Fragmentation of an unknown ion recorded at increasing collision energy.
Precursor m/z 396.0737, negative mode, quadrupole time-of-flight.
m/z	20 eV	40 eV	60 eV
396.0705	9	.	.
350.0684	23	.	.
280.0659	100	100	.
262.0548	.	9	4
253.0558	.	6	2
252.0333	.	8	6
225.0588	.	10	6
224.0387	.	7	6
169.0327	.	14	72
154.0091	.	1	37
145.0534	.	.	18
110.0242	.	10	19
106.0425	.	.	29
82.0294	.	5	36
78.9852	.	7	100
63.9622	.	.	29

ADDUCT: [M+HCOO]-
FRAGMENTS: 350.0684 C14H15F3NO4S-; 169.0327 C8H9O2S-; 145.0534 C9H7NO-; 110.0242 C5H4NO2-; 82.0294 C4H4NO-; 78.9852 CH3O2S-; 63.9622 O2S-
FORMULA: C14H16F3NO4S
SMILES: O=S(C)(=O)c1cc(C(=O)N2CCC(O)(C(F)(F)F)C2)ccc1C
